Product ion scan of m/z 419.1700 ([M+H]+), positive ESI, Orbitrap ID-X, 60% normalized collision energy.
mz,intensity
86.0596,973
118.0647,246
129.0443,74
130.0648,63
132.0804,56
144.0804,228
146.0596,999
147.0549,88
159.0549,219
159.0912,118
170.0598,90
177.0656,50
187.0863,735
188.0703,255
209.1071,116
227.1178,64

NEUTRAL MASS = 418.1641
DIAGNOSTIC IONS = 159.0912 = tryptophan immonium
FORMULA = C23H22N4O4
GROUPS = carboxylic acid; amide; benzene ring; indole; pyrimidine
SMILES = O=C(CCCn1cnc2ccccc2c1=O)NC(Cc1c[nH]c2ccccc12)C(=O)O
